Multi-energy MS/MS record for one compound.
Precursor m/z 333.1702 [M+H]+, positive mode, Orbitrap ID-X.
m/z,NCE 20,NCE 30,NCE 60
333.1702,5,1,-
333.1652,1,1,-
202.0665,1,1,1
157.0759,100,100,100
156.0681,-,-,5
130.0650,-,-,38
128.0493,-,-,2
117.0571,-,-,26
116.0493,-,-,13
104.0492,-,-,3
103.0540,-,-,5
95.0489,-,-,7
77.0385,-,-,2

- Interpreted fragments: 157.0759 C10H9N2+, 130.0650 C9H8N+, 117.0571 C8H7N+, 116.0493 C8H6N+
- Formula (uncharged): C20H20N4O
- Please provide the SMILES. O=C1CCCc2cc(NCc3ccn(-c4ccccc4)n3)ccc2N1
